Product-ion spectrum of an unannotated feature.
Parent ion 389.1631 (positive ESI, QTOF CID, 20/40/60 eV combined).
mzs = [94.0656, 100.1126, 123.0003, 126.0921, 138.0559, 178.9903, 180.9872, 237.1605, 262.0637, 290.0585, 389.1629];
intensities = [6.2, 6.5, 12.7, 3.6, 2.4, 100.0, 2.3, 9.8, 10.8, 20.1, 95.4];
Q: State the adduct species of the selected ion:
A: [M+H]+
Q: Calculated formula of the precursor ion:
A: C21H26ClN2O3+
Q: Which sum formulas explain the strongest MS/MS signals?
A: 290.0585 C15H13ClNO3+, 262.0637 C14H13ClNO2+, 237.1605 C13H21N2O2+, 178.9903 C9H4ClO2+, 123.0003 C7H4Cl+
Q: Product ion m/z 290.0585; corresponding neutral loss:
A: C6H13N
Q: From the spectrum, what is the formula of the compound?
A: C21H25ClN2O3
Q: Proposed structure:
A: O=C(c1cc2cc(Cl)ccc2o1)N1CCC(C(=O)N2CCCCCC2)CC1
